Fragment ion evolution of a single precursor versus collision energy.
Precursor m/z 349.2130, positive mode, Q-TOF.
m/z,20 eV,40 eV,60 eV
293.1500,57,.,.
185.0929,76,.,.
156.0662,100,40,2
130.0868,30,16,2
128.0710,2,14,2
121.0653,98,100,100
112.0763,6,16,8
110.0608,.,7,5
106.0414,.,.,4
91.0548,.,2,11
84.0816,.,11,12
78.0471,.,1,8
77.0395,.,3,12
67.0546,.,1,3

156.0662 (C7H10NO3+) rules the low-energy spectrum, and 121.0653 (C8H9O+) rules the high-energy one.
ADDUCT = [M+H]+
FRAGMENTS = 293.1500 C15H21N2O4+; 185.0929 C8H13N2O3+; 156.0662 C7H10NO3+; 130.0868 C6H12NO2+; 128.0710 C6H10NO2+; 121.0653 C8H9O+; 112.0763 C6H10NO+; 91.0548 C7H7+
FORMULA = C19H28N2O4
SMILES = COc1ccc(CNC(=O)N2CCC(C(=O)OC(C)(C)C)CC2)cc1
